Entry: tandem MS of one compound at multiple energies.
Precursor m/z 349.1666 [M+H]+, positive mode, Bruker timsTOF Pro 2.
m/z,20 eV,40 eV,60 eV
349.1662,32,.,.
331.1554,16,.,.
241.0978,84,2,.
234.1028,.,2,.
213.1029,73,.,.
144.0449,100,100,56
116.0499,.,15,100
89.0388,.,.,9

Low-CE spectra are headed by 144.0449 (C9H6NO+); high-CE spectra are headed by 116.0499 (C8H6N+).
1. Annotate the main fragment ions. 331.1554 C20H19N4O+; 241.0978 C14H13N2O2+; 213.1029 C13H13N2O+; 144.0449 C9H6NO+; 116.0499 C8H6N+
2. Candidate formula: C20H20N4O2
3. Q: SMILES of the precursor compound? Cc1cccc(NC(=O)C2CCCN2C(=O)c2cccc3[nH]ccc23)n1
4. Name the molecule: (2S)-1-(1H-indole-4-carbonyl)-N-(6-methylpyridin-2-yl)pyrrolidine-2-carboxamide
